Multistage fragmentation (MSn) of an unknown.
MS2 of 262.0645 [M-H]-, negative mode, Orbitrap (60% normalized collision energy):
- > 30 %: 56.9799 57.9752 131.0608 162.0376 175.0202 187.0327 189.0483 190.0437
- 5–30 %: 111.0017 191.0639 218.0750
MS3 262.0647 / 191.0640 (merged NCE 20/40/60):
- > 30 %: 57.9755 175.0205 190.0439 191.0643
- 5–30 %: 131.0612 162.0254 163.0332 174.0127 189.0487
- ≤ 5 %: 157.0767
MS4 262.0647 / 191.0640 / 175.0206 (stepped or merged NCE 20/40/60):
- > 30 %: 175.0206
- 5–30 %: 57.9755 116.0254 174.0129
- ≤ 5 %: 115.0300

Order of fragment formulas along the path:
C12H12N3O2S-, minus C2HNO2 gives C10H11N2S-
1. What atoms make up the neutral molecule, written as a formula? C12H13N3O2S
2. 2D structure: c12ncnc(NCC(=O)O)c1c1c(s2)CCCC1
